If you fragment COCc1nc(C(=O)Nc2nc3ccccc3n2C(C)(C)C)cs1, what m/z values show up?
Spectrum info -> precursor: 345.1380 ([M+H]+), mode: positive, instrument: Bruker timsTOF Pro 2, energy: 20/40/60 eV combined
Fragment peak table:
98.006 <12> [C4H4NS+]; 133.064 <6>; 156.012 <28> [C6H6NO2S+]; 160.051 <10> [C8H6N3O+]; 211.062 <4>; 224.070 <21>; 257.050 <23> [C12H9N4OS+]; 289.077 <100> [C13H13N4O2S+]
